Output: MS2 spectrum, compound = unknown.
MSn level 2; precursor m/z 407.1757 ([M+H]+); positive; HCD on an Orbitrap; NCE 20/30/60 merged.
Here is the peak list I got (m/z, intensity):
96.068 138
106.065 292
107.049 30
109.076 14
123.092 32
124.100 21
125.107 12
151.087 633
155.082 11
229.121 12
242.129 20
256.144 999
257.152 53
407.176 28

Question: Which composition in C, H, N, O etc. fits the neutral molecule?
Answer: C19H26N4O4S
Question: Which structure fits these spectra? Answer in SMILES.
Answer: CCCc1cc(C(=O)Nc2ccc(CS(=O)(=O)N3CCOCC3)cc2)n(C)n1
